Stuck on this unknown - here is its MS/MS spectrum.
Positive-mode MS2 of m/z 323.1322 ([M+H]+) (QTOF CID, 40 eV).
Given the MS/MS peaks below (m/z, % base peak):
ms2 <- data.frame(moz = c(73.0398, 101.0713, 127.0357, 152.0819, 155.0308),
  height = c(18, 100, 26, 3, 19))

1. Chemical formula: C15H16F2N4O2
2. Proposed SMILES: O=C(NCCCn1ccnc1)NC1COc2cc(F)cc(F)c21
